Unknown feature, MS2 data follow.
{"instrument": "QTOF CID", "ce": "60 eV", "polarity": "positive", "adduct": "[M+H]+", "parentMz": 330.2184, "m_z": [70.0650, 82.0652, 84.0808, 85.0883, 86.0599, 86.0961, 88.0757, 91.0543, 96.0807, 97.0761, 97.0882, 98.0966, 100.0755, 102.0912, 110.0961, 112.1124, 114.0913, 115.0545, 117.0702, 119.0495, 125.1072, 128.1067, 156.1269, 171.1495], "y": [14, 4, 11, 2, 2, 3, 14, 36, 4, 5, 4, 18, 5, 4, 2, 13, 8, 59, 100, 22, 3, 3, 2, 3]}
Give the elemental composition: C19H27N3O2
Write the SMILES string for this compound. Cc1ccccc1-c1cnc(CN2CCN(CCO)C(C)(C)C2)o1
